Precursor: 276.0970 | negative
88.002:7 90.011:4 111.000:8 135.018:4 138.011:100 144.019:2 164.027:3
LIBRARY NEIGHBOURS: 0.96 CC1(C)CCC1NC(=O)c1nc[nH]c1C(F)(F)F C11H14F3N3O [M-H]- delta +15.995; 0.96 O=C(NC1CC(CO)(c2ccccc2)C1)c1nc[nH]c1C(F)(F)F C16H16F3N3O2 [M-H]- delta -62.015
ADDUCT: [M-H]-
FORMULA: C11H14F3N3O2
PRECURSOR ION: C11H13F3N3O2-
SMILES: CCOC1CC(NC(=O)c2nc[nH]c2C(F)(F)F)C1
INSTRUMENT: Bruker timsTOF Pro 2
COLLISION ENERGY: 60 eV
CCS: 164.0
